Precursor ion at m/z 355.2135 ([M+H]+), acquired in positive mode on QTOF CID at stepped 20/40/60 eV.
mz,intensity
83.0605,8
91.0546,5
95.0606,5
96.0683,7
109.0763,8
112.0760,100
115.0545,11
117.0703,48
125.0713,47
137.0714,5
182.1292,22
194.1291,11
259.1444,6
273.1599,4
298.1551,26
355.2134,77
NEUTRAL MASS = 354.2056
CANDIDATE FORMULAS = C20H26N4O2 (+1.8 ppm), C13H23FN10O (+6.2 ppm), C18H25F3N4 (+8.7 ppm); 41 CHNOPSFCl formulas within 10 ppm
FORMULA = C20H26N4O2
PRECURSOR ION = C20H27N4O2+
RDBE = 10
GROUPS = amide; tertiary amine; benzene ring; morpholine; imidazole
SMILES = CN1CCOC(CNC(=O)C2(c3ccccc3)CC2)C1c1cncn1C
NAME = N-{[(2S,3S)-4-methyl-3-(1-methyl-1H-imidazol-5-yl)morpholin-2-yl]methyl}-1-phenylcyclopropane-1-carboxamide
